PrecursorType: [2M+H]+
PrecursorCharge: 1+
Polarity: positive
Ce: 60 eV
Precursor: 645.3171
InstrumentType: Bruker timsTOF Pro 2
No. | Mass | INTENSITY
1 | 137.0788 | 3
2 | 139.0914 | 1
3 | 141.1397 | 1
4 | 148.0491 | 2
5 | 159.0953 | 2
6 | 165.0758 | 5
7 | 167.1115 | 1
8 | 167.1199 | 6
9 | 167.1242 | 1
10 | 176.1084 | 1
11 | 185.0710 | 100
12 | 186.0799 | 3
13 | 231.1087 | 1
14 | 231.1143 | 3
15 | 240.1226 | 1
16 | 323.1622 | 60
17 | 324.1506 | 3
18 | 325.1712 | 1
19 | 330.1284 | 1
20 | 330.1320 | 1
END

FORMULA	C17H18N6O
SMILES	Cc1nn(-c2ccccc2)cc1C(=O)N1CCn2c(C)nnc2C1
